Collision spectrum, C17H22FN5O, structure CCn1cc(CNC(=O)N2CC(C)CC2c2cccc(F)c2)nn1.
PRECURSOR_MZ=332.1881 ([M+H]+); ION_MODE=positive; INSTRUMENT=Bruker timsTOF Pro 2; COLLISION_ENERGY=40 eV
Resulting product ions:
strong (>30%): 109.0451 135.0609 163.0922
medium (5-30%): 123.0609 148.0685 161.0765 178.1030 206.0981
CCS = 179.3
